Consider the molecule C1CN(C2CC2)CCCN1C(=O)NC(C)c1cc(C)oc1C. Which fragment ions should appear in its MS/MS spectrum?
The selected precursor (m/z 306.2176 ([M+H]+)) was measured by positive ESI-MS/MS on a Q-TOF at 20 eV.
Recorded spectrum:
123.0812 100 C8H11O+
139.0877 3 C7H11N2O+
141.1393 92 C8H17N2+
167.1188 18 C9H15N2O+
184.1452 9 C9H18N3O+
210.1612 4 C11H20N3O+
CCS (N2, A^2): 170.1
